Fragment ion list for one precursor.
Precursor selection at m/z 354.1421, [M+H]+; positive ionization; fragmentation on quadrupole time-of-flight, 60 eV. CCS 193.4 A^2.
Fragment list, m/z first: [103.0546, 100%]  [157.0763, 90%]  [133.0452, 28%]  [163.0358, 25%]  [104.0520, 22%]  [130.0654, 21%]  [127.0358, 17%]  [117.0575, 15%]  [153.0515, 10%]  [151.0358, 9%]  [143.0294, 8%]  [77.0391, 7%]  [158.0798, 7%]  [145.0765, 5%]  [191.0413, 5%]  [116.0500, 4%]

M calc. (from [M+H]+): 354.1421 - 1.0073 = 353.1348 Da
Formula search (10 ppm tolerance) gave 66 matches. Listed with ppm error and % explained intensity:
C17H18F3N3O2 -0.8 ppm, 91%
C20H17F2N3O +2.4 ppm, 91%
C12H16FN9O3 -3.4 ppm, 83%
C23H16FN3 +5.7 ppm, 75%
Fragment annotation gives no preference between C20H17F2N3O and C17H18F3N3O2; C20H17F2N3O is the formula (+2.4 ppm, RDBE 13).
Working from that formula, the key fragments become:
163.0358 C10H5F2+, loss of C10H13N3O
157.0763 C10H9N2+, loss of C10H9F2NO
153.0515 C9H7F2+, loss of C11H11N3O
151.0358 C9H5F2+, loss of C11H13N3O
133.0452 C9H6F+, loss of C11H12FN3O
127.0358 C7H5F2+, loss of C13H13N3O
103.0546 C8H7+, loss of C12H11F2N3O
Answer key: 2-(3,4-difluorophenyl)-N-[(5-phenyl-1H-imidazol-2-yl)methyl]cyclopropane-1-carboxamide (C20H17F2N3O); SMILES O=C(NCc1ncc(-c2ccccc2)[nH]1)C1CC1c1ccc(F)c(F)c1
